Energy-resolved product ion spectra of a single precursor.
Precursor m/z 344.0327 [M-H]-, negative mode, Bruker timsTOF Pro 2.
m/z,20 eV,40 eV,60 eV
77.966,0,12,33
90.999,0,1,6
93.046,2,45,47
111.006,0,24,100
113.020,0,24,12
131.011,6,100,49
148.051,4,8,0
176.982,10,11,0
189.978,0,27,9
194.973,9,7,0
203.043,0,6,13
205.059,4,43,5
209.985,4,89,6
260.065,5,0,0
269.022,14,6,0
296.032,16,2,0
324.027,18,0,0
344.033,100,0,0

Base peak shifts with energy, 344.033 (C13H9F3N3O3S-) first, then 111.006 (C6HF2-) at the top of the ramp.
Fragments: 324.027 C13H8F2N3O3S-, 269.022 C8H8F3N2O3S-, 209.985 C6H3F3NO2S-, 189.978 C6H2F2NO2S-, 176.982 C6H3F2O2S-, 131.011 C6H2F3-, 113.020 C6H3F2-, 111.006 C6HF2-
Formula: C13H10F3N3O3S
Smiles: O=C(CNS(=O)(=O)c1cc(F)c(F)cc1F)Nc1cccnc1
